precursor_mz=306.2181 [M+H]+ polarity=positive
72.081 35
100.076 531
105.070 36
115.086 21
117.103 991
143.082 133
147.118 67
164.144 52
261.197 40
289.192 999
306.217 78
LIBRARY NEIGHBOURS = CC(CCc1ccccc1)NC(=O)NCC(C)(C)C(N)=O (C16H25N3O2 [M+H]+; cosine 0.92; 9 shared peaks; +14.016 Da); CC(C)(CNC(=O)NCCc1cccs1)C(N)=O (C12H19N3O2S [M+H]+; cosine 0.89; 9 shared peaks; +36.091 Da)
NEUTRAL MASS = 305.2103
FORMULA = C17H27N3O2
FRAGMENTS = 289.192 C17H25N2O2+; 147.118 C11H15+; 143.082 C6H11N2O2+; 117.103 C5H13N2O+; 100.076 C5H10NO+
RDBE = 6
SMILES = CC(NC(=O)NCC(C)(C)C(N)=O)C(C)(C)c1ccccc1
INSTRUMENT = Bruker timsTOF Pro 2
COLLISION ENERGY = 20 eV
CCS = 172.3
